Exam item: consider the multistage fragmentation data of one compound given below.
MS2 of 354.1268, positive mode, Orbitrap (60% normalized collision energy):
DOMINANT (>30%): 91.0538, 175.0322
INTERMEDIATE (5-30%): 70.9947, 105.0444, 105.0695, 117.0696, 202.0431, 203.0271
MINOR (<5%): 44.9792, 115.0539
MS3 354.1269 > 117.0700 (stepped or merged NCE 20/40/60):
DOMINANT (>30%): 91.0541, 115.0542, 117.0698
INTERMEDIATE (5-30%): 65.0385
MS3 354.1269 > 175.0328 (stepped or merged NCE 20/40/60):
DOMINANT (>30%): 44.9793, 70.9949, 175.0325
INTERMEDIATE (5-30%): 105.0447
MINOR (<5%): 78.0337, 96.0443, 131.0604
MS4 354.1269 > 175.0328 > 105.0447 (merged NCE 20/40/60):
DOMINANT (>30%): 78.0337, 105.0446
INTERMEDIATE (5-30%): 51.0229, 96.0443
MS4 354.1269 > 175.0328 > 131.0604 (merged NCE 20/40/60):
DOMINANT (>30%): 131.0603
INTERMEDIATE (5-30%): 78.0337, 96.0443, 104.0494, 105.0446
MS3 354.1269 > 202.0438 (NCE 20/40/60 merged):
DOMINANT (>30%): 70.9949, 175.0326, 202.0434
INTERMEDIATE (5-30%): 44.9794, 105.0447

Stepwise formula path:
C19H20N3O2S+ -(C10H11N3O2S)-> C9H9+
C19H20N3O2S+ -(C10H13NO2)-> C9H7N2S+ -(CS)-> C8H7N2+
C19H20N3O2S+ -(C9H12O2)-> C10H8N3S+
ADDUCT: [M+H]+
FORMULA: C19H19N3O2S
SMILES: C(C(=O)NC(CO)Cc1ccccc1)c1csc(-c2ccccn2)n1
